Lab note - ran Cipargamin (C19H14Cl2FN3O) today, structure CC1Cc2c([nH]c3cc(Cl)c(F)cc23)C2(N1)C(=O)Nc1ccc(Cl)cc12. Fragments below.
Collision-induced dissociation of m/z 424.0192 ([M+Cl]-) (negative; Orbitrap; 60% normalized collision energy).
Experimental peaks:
ProductMz = 41.9981,168.0015,192.9964,208.0325,233.0275,235.0431,273.0456,296.0145,304.0077,308.0149,309.0220,317.0037,329.0038,330.0115,331.9908,344.0143,344.9982,345.0368,345.9938,360.0455
INTENSITY = 16,17,13,16,9,14,12,14,10,9,18,8,28,12,100,22,29,9,10,13
